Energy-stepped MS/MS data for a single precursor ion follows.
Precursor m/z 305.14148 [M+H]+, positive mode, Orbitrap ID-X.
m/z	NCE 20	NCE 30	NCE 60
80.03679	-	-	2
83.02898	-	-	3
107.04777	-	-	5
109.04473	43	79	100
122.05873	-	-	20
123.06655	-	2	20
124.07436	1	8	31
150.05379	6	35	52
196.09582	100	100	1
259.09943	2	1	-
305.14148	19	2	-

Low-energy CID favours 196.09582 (C8H12N4O2+), whereas high-energy CID favours 109.04473 (C7H6F+).
{"fragments": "196.09582 C8H12N4O2+; 150.05379 C6H6N4O+; 124.07436 C5H8N4+; 123.06655 C5H7N4+; 122.05873 C5H6N4+; 109.04473 C7H6F+", "formula": "C15H17FN4O2", "smiles": "CCOC(=O)Nc1ccc(NCc2ccc(F)cc2)nc1N", "name": "Flupirtine"}
